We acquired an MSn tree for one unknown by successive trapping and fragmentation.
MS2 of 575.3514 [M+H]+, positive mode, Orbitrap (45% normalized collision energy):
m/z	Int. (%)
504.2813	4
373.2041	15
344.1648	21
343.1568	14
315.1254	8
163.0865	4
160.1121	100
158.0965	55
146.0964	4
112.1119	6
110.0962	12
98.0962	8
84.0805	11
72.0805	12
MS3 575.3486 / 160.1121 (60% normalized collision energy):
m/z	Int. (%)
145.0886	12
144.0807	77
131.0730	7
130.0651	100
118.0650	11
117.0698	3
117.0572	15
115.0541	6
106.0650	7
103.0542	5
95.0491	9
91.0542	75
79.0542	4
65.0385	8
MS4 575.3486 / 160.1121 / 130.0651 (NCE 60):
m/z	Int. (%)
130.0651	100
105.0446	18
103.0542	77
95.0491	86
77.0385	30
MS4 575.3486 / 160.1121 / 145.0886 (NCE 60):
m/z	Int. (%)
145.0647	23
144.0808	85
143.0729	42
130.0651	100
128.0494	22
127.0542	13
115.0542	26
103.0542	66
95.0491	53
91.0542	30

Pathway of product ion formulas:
C36H43N6O+, minus C25H29N5O gives C11H14N+, minus C2H6 gives C9H8N+
C36H43N6O+, minus C25H29N5O gives C11H14N+, minus CH3 gives C10H11N+
FORMULA: C36H42N6O
SMILES: C(=O)(NCCCN1CCCC1)c1cc(C#N)cc(-c2ccccc2N2CCN(CCn3cc(C)c4ccccc43)CC2)c1
